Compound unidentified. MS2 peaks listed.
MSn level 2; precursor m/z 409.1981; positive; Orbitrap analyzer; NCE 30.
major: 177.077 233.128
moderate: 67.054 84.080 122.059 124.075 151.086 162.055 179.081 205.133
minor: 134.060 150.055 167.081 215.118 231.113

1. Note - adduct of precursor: [M+H]+
2. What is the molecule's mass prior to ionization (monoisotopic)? 408.1910
3. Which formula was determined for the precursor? C21H25N6O3+
4. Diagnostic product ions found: 84.080 = tetrahydropyridinium (piperidine type)
5. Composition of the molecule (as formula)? C21H24N6O3
6. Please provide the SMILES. Cn1cc(-c2cnc(OC3CCN(C(=O)c4noc5c4CCCC5)CC3)nc2)cn1
